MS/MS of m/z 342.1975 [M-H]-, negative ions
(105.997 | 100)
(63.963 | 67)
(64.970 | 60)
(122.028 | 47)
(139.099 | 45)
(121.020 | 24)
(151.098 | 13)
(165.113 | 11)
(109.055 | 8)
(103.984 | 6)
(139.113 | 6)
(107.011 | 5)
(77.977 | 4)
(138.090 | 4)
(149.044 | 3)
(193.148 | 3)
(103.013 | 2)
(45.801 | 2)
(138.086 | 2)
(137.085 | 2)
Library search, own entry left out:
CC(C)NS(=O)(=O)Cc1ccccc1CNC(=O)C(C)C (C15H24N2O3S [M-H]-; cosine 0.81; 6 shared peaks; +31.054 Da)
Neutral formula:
C15H29N5O2S
Top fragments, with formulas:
105.997 C2H4NO2S-; 64.970 HO2S-; 63.963 O2S-
Inferred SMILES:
CCCCc1nnc(N2CCC(S(=O)(=O)NC(C)C)C2)n1CC
MS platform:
Bruker timsTOF Pro 2
CE:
60 eV
CCS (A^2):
188.2
